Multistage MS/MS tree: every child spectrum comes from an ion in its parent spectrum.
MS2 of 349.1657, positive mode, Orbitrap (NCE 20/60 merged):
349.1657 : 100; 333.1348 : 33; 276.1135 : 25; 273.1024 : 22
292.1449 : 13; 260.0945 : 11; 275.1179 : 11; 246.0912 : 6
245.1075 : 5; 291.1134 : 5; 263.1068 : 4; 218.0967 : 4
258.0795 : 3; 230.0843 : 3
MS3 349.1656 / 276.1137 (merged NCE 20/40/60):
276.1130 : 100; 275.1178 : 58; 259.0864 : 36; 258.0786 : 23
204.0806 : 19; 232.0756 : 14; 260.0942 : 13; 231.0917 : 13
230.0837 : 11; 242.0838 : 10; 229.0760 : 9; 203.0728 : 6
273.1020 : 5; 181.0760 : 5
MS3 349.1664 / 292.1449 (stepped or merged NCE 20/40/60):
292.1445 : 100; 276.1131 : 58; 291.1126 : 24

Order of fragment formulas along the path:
C20H21N4O2+, minus C3H7NO gives C17H14N3O+
C20H21N4O2+, minus C2H3NO gives C18H18N3O+
1. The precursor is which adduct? [M+H]+
2. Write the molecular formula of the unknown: C20H20N4O2
3. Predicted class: Bipyridines and oligopyridines
4. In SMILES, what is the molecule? c1(CC)c(-c2ccc(C(=O)NC)nc2)cnc(N)c1-c1ccc(O)cc1
